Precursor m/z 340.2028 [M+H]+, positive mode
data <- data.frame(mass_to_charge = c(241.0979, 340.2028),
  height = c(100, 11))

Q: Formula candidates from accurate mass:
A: C14H31Cl2N5 (-0.4 ppm), C20H25N3O2 (+2.5 ppm), C14H27F2N3O4 (-4.2 ppm), C16H31ClFNO3 (-6.3 ppm), C17H29N3O2S (-7.4 ppm); 29 CHNOPSFCl formulas within 10 ppm
Q: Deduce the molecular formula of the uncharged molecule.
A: C20H25N3O2
Q: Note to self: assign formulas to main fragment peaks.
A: 241.0979 C14H13N2O2+
Q: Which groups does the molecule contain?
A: amide, benzene ring, pyrimidine
Q: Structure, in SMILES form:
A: CCN(CC1CC1)C(=O)CCc1nc2ccccc2c(=O)n1C1CC1
Q: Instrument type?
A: Bruker timsTOF Pro 2
Q: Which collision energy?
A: 20 eV
Q: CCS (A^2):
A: 185.9
